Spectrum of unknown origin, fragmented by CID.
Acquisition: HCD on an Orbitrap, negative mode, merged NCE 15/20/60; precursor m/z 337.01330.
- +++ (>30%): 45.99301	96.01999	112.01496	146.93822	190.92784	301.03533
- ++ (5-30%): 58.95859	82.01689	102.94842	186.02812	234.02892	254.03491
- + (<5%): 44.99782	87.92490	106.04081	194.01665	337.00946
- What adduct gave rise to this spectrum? [M+Cl]-
- What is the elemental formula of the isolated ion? C8H7ClF5N4O3-
- MS2 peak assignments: 301.03533 C8H6F5N4O3-; 254.03491 C8H5F5N3O-; 112.01496 C3H2N3O2-; 96.01999 C3H2N3O-; 45.99301 NO2-
- Annotation, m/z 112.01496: C3H2N3O2-
- Which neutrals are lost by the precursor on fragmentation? ClH (hydrogen chloride) to 301.03533
- Give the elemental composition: C8H7F5N4O3
- Class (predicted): Allyl-type 1,3-dipolar organic compounds / Organic nitro compounds
- Canonical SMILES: O=C(Cn1ccnc1[N+](=O)[O-])NCC(F)(F)C(F)(F)F
- Which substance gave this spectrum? EF-5
